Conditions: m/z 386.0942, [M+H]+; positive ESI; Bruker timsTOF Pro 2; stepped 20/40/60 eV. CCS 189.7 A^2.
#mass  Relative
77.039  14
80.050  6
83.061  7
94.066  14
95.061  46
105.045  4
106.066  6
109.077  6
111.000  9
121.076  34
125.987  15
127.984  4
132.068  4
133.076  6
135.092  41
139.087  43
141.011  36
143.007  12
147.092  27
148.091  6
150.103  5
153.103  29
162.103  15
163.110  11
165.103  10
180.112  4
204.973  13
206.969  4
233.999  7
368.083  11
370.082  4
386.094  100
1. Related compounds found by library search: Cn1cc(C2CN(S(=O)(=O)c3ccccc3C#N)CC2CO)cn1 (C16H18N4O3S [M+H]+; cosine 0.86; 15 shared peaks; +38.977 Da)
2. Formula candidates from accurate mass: C16H20ClN3O4S (+1.6 ppm), C19H19ClF3NS (-2.5 ppm), C12H19NO13 (+3.3 ppm), C15H17FN3O6P (+7.9 ppm), C14H13F2N5O6 (+9.2 ppm); 158 CHNOPSFCl formulas within 10 ppm
3. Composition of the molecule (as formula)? C16H20ClN3O4S
4. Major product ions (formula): 139.087 C7H11N2O+; 135.092 C8H11N2+; 95.061 C5H7N2+
5. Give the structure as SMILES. COc1ccc(Cl)c(S(=O)(=O)N2CC(CO)C(c3cnn(C)c3)C2)c1
